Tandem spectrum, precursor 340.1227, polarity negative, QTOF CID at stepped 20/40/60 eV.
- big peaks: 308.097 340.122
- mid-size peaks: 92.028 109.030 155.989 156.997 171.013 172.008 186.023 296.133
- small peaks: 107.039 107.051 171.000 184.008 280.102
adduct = [M-H]-
formula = C16H23NO5S
smiles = O=C(O)CCCC1CCCCN1S(=O)(=O)c1cccc(OC)c1
